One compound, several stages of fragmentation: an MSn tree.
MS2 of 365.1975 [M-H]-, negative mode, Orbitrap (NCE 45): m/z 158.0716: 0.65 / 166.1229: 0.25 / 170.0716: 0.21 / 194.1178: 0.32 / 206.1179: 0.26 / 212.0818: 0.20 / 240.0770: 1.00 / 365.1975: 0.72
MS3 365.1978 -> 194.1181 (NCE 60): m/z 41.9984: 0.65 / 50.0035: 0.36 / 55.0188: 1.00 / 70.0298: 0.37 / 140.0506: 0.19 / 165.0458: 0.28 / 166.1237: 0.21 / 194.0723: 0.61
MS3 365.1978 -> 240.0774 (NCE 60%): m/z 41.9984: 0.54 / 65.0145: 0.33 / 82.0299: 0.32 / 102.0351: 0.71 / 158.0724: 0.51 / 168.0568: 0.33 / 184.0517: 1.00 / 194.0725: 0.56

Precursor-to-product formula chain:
C21H25N4O2- -(C10H9N3)-> C11H16NO2-
C21H25N4O2- -(C8H15N)-> C13H10N3O2-
Formula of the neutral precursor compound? C21H26N4O2
Output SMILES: CC1CCC(N2CC(C(=O)Nc3cn[nH]c3-c3ccccc3)CC2=O)CC1
